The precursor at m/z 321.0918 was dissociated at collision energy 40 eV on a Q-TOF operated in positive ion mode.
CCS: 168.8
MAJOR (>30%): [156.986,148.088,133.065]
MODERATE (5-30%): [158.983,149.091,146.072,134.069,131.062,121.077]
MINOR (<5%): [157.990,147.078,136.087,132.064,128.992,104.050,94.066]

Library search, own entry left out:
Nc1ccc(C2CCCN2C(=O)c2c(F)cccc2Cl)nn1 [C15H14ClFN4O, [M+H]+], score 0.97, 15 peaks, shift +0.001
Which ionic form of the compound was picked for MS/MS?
[M+H]+
Enter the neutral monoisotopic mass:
320.0840
So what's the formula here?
C15H14ClFN4O
MS2 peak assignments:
156.986 C7H3ClFO+
What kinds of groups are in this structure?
amide; benzene ring; pyrrolidine; aryl fluoride; aryl chloride
Connectivity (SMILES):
Nc1ccc(C2CCCN2C(=O)c2ccc(F)cc2Cl)nn1
